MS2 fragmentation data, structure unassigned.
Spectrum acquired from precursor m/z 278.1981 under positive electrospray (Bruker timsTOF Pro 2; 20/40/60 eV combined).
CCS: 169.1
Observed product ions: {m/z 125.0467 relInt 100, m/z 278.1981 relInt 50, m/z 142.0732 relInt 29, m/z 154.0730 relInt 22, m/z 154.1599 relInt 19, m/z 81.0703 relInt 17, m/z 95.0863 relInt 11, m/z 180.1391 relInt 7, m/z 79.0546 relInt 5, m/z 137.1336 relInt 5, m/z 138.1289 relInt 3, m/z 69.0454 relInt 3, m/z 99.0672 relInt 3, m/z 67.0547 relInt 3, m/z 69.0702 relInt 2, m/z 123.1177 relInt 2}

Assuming [M+H]+, what neutral mass results? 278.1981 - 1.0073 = 277.1908 Da.
Mass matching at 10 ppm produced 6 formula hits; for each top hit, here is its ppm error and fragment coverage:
C14H23N5O +2.0 ppm, 100%
C11H24FN5O2 -2.1 ppm, 29%
C14H31NS2 +3.7 ppm, 62%
C12H28N3O2P -3.9 ppm, 28%
C13H27NO5 +6.9 ppm, 9%
Since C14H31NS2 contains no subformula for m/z 142.0732, and C14H23N5O yields C4H8N5O+, the latter is preferred.
Result: C14H23N5O explains the most MS/MS signal at +2.0 ppm, RDBE 6.
Sub-formulas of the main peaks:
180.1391 C11H18NO+, loss of C3H6N4
154.1599 C10H20N+, loss of C4H4N4O
154.0730 C5H8N5O+, loss of C9H16
142.0732 C4H8N5O+, loss of C10H16
137.1336 C10H17+, loss of C4H7N5O
125.0467 C4H5N4O+, loss of C10H19N
95.0863 C7H11+, loss of C7H13N5O
81.0703 C6H9+, loss of C8H15N5O
79.0546 C6H7+, loss of C8H17N5O
Candidate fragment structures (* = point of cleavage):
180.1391 *C(=O)N1CC2(CCCC2)C1C(C)C
154.1599 *N1CC2(CCCC2)C1C(C)C
154.0730 *CN(*)C(=O)Nc1cn(C)nn1
142.0732 *N(*)C(=O)Nc1cn(C)nn1
Answer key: N-(1-methyl-1H-1,2,3-triazol-4-yl)-1-(propan-2-yl)-2-azaspiro[3.4]octane-2-carboxamide (C14H23N5O); SMILES CC(C)C1N(C(=O)Nc2cn(C)nn2)CC12CCCC2
